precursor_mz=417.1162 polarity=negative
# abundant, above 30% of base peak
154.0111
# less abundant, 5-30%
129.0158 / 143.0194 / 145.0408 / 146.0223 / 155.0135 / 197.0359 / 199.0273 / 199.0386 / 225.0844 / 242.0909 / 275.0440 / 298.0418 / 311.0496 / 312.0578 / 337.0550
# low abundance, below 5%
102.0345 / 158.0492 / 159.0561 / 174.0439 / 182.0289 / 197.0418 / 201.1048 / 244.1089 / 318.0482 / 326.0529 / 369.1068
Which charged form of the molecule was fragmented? [M-H]-. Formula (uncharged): C20H17F3N4O3. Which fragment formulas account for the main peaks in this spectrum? 225.0844 C11H11F2N2O-, 197.0359 C11H5N2O2-, 154.0111 C7H2F2NO-, 146.0223 C6H3F3N-, 145.0408 C8H5N2O-. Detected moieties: amide, benzene ring, aryl fluoride. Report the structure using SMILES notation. CCCN(CC(=O)Nc1ccc(F)c(F)c1F)C(=O)c1n[nH]c(=O)c2ccccc12. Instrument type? Bruker timsTOF Pro 2. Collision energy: 40 eV. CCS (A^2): 191.7.
